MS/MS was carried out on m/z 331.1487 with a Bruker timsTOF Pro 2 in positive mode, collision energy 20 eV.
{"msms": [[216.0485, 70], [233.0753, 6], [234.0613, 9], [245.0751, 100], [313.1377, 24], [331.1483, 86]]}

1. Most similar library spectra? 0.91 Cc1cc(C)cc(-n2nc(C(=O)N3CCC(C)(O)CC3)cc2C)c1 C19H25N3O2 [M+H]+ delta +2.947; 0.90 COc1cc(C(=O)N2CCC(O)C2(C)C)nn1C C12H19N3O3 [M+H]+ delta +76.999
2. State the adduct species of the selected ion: [M+H]+
3. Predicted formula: C18H22N2O2S
4. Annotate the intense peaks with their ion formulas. 313.1377 C18H21N2OS+; 245.0751 C13H13N2OS+; 233.0753 C12H13N2OS+; 216.0485 C12H10NOS+
5. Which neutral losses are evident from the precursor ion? H2O (water) to 313.1377
6. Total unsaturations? 9
7. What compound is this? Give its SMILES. Cc1ccc(Cc2nc(C(=O)N3CC(C(C)(C)O)C3)cs2)cc1
8. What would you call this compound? 2-(1-{2-[(4-methylphenyl)methyl]-1,3-thiazole-4-carbonyl}azetidin-3-yl)propan-2-ol
